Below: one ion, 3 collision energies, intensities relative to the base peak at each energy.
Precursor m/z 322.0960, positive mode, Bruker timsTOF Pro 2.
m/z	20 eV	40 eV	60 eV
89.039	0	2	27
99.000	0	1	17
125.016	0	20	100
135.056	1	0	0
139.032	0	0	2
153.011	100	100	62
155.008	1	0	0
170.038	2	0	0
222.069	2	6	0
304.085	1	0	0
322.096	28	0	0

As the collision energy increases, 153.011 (C8H6ClO+) gives way to 125.016 (C7H6Cl+) as the dominant ion.
ADDUCT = [M+H]+
FRAGMENTS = 153.011 C8H6ClO+, 125.016 C7H6Cl+, 89.039 C7H5+
FORMULA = C15H16ClN3O3
SMILES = Cc1ccc(C(=O)NC2COCC2Oc2cn[nH]c2)c(Cl)c1
